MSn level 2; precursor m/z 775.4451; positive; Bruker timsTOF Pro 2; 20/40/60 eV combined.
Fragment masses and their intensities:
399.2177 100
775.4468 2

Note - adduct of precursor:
[2M+Na]+
MolecularFormula:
C20H29FN4O2
Calculated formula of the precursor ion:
C40H58F2N8NaO4+
